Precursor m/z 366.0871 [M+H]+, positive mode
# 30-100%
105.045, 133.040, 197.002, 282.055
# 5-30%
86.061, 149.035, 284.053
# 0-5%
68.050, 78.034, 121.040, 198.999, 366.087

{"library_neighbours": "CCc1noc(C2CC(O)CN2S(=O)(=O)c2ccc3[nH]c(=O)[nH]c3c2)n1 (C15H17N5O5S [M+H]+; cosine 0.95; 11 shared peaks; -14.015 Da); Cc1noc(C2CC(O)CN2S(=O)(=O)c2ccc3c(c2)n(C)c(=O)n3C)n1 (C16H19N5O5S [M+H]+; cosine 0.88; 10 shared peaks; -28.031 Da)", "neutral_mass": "365.0794", "formula": "C14H15N5O5S", "smiles": "c1cc(S(=O)(=O)N2CC(O)CC2c2nc(C)no2)cc2[nH]c(=O)[nH]c12", "instrument": "Bruker timsTOF Pro 2", "collision_energy": "20/40/60 eV combined", "ccs": "183.5"}
